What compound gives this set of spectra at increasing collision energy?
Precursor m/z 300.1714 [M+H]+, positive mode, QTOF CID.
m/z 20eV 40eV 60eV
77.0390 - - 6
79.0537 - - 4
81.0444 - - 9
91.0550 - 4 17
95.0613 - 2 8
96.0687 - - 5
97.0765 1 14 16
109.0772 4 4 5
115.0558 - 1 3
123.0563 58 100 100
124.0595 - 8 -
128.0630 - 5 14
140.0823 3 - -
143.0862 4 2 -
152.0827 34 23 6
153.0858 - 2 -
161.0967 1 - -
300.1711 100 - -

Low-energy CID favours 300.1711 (C17H22N3O2+), whereas high-energy CID favours 123.0563 (C6H7N2O+).
{"fragments": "152.0827 C7H10N3O+; 128.0630 C10H8+; 123.0563 C6H7N2O+; 97.0765 C5H9N2+; 91.0550 C7H7+", "formula": "C17H21N3O2", "smiles": "Cc1cc(C(=O)NCC2CCOC2c2ccccc2)n(C)n1"}
